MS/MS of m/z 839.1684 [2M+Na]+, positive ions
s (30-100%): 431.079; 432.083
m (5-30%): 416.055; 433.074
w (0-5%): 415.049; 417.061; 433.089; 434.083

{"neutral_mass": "408.0892", "formula": "C20H16N4O4S", "instrument": "Bruker timsTOF Pro 2", "collision_energy": "60 eV", "ccs": "271.4"}
